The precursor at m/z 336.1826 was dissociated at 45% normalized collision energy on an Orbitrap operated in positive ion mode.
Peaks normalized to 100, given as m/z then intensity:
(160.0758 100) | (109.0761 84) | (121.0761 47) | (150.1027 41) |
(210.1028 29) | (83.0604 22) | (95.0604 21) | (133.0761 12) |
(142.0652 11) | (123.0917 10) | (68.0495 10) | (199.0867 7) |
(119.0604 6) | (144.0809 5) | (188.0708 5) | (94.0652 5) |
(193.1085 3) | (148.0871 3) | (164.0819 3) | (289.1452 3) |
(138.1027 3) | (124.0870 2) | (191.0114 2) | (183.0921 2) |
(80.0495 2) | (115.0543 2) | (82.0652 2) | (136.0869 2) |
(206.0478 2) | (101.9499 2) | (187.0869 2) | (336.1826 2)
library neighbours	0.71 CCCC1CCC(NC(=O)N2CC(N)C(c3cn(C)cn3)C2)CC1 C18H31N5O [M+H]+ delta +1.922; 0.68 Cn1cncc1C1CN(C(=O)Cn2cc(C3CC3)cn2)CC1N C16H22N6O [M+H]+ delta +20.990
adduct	[M+H]+
neutral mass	335.1746
formula	C19H21N5O
smiles	NC1CN(C(=O)c2cc(C)c3ccccc3n2)CC1c1cn(C)cn1
name	rac-(3R,4S)-4-(1-methyl-1H-imidazol-4-yl)-1-(4-methylquinoline-2-carbonyl)pyrrolidin-3-amine
